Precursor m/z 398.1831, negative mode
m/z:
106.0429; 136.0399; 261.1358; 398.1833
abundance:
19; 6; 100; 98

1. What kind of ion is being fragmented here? [M-H]-
2. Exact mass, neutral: 399.1907
3. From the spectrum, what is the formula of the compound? C20H25N5O4
4. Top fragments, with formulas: 261.1358 C13H17N4O2-; 136.0399 C7H6NO2-; 106.0429 C5H4N3-
5. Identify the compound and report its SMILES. Cc1cccc(C(=O)NCC2CCn3ncc(C(=O)NC(C)C)c3C2)c1[N+](=O)[O-]
6. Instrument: Bruker timsTOF Pro 2
7. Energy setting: 20/40/60 eV combined
8. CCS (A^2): 192.8
